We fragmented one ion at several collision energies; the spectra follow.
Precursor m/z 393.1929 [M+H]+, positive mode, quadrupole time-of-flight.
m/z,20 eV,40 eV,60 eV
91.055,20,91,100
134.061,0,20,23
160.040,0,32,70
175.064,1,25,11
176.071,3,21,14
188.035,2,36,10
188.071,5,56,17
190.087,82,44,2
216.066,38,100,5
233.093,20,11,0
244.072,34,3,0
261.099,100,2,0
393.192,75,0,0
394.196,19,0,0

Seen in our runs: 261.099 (C12H13N4O3+) tops the low-energy scan, 91.055 (C7H7+) tops the high-energy scan.
MS2 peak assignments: 261.099 C12H13N4O3+, 244.072 C12H10N3O3+, 91.055 C7H7+
State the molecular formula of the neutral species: C22H24N4O3
Q: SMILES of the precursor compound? CCC(Cc1ccccc1)NC(=O)c1nnn(-c2ccc3c(c2)OCCO3)c1C
Identified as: 1-(2,3-dihydro-1,4-benzodioxin-6-yl)-5-methyl-N-(1-phenylbutan-2-yl)-1H-1,2,3-triazole-4-carboxamide
